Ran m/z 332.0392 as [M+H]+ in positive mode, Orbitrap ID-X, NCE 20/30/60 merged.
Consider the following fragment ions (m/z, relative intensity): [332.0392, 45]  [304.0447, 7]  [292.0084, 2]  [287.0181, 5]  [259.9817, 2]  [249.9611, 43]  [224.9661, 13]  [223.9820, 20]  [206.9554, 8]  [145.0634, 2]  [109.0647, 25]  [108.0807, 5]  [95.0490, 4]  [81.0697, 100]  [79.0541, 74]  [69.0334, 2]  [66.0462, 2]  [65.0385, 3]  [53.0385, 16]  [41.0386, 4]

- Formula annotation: C15H14BrN3O
- Precursor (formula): C15H15BrN3O+
- Interpreted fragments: 304.0447 C14H15BrN3+; 249.9611 C9H5BrN3O+; 223.9820 C8H7BrN3+; 206.9554 C8H4BrN2+; 109.0647 C7H9O+; 81.0697 C6H9+; 79.0541 C6H7+; 53.0385 C4H5+
- Hydrogen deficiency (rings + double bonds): 10
- Propose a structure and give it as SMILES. C=C1CC(C)(C(=O)Nc2ccc3cc(Br)cnc3n2)C1
